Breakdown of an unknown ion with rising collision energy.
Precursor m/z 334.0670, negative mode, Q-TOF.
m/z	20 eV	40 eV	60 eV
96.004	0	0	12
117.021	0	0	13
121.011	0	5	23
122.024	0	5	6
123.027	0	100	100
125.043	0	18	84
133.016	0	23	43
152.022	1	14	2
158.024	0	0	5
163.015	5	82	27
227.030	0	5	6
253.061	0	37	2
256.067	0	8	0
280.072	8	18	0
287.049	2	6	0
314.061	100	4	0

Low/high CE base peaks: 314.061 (C15H12N3O3S-) / 123.027 (C7H7S-).
So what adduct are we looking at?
[M-H]-
Assign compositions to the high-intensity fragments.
314.061 C15H12N3O3S-; 163.015 C7H3N2O3-; 123.027 C7H7S-; 121.011 C7H5S-; 117.021 C7H3NO-
Identify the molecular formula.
C15H14FN3O3S
Best-matching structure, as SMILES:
O=C(Nc1cc([N+](=O)[O-])ccc1F)c1scnc1C1CCCC1
